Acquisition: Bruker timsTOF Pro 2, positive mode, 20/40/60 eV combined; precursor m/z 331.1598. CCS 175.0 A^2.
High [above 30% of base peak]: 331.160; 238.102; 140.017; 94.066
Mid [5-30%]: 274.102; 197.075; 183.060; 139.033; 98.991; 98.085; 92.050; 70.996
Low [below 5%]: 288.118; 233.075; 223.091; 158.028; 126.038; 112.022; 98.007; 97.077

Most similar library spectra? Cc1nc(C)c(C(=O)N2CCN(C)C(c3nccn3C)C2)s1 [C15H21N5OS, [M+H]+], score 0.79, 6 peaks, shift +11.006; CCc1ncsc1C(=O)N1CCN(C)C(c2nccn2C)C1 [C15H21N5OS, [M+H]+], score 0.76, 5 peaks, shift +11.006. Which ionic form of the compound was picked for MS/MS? [M+H]+. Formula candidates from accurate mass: C11H21F3N4O4 (+3.1 ppm), C17H22N4OS (+3.3 ppm), C13H22N4O6 (-4.3 ppm), C11H22ClF3N6 (-6.5 ppm), C14H18N8O2 (-8.3 ppm); 45 CHNOPSFCl formulas within 10 ppm. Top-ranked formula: C17H22N4OS. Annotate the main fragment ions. 274.102 C14H16N3OS+, 238.102 C11H16N3OS+, 183.060 C8H11N2OS+, 140.017 C6H6NOS+, 139.033 C6H7N2S+, 98.085 C5H10N2+, 94.066 C6H8N+, 92.050 C6H6N+. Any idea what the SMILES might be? c1(CN2CCN(C(=O)c3nc(C)sc3C)C(C)C2)cccnc1.
